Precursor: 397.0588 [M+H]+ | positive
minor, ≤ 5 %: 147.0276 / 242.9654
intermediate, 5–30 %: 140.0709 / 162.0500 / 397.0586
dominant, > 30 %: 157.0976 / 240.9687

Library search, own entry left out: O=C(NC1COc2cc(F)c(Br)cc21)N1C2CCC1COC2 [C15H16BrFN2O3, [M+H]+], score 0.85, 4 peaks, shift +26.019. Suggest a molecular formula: C17H21BrN2O2S. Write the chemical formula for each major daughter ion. 240.9687 C10H10BrS+; 162.0500 C10H10S+; 157.0976 C7H13N2O2+; 140.0709 C7H10NO2+. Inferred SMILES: CC1CC(C(=O)NC2c3cc(Br)ccc3SCC2C)CC(=O)N1. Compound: N-(6-bromo-3-methyl-3,4-dihydro-2H-1-benzothiopyran-4-yl)-2-methyl-6-oxopiperidine-4-carboxamide. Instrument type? Bruker timsTOF Pro 2. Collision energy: 20 eV. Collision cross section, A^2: 183.9.
